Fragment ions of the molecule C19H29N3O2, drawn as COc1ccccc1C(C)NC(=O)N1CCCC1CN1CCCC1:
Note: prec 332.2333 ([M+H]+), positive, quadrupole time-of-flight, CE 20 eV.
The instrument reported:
84.081 9 C5H10N+
127.087 5 C6H11N2O+
135.081 6 C9H11O+
155.155 100 C9H19N2+
181.134 3 C10H17N2O+
198.161 3 C10H20N3O+
261.160 4 C15H21N2O2+
332.234 54 C19H30N3O2+
Ion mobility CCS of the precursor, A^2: 181.5
